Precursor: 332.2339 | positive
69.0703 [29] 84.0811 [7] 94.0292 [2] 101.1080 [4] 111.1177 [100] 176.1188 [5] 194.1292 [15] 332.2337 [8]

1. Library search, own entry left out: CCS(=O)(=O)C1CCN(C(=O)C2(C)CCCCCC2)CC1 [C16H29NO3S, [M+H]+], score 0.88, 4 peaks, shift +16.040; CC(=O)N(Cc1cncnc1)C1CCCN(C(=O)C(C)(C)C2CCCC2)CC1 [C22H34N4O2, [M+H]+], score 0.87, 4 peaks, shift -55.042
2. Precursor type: [M+H]+
3. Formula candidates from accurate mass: C12H29N9S (-0.1 ppm), C19H29N3O2 (+2.0 ppm), C14H29F4N3O (+5.9 ppm), C16H33N3O2S (-8.2 ppm); 13 CHNOPSFCl formulas within 10 ppm
4. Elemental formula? C19H29N3O2
5. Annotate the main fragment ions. 194.1292 C10H16N3O+; 176.1188 C10H14N3+; 111.1177 C8H15+; 84.0811 C5H10N+; 69.0703 C5H9+
6. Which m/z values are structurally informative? 84.0811 = tetrahydropyridinium (piperidine type)
7. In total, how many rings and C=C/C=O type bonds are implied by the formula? 7
8. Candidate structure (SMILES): CC(C)(C(=O)N1CCC(NC(=O)c2ccc[nH]2)CC1)C1CCCC1
9. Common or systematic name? N-[1-(2-cyclopentyl-2-methylpropanoyl)piperidin-4-yl]-1H-pyrrole-2-carboxamide
10. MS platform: Bruker timsTOF Pro 2
11. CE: 20/40/60 eV combined
12. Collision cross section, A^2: 181.6
